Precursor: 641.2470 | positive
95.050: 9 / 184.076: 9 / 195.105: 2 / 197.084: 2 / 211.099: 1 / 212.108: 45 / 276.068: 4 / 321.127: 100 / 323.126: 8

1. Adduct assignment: [2M+H]+
2. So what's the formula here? C16H20N2O3S
3. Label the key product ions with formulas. 321.127 C16H21N2O3S+; 212.108 C14H14NO+; 184.076 C12H10NO+; 95.050 C6H7O+
4. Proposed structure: O=C(C1=CCCC1)N1CCc2ccc(S(=O)(=O)NCC)cc21
5. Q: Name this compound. 1-(cyclopent-1-ene-1-carbonyl)-N-ethyl-2,3-dihydro-1H-indole-6-sulfonamide
6. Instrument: Bruker timsTOF Pro 2
7. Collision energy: 20/40/60 eV combined
8. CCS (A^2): 244.0
